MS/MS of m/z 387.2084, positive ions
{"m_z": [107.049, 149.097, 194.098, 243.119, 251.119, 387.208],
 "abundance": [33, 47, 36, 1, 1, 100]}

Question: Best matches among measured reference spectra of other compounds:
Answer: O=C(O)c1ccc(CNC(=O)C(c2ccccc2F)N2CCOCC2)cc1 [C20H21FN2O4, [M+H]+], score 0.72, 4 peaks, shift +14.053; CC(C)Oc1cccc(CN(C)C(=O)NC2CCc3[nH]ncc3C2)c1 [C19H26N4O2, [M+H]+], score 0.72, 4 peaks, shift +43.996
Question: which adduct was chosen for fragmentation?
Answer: [M+H]+
Question: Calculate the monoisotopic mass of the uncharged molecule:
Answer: 386.2006
Question: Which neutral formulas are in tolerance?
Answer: C22H27FN2O3 (+1.4 ppm), C25H26N2O2 (+4.4 ppm), C20H24F2N6 (-5.0 ppm); 74 CHNOPSFCl formulas within 10 ppm
Question: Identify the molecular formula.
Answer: C22H27FN2O3
Question: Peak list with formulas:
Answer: 194.098 C11H13FNO+; 107.049 C7H7O+
Question: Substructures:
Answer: amide, tertiary amine, benzene ring, morpholine, aryl fluoride
Question: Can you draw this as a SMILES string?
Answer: CC(C)Oc1ccc(CNC(=O)C(c2ccccc2F)N2CCOCC2)cc1
Question: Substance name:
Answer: 2-(2-fluorophenyl)-2-(morpholin-4-yl)-N-{[4-(propan-2-yloxy)phenyl]methyl}acetamide
Question: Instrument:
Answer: Bruker timsTOF Pro 2
Question: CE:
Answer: 20 eV
Question: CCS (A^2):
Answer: 199.2
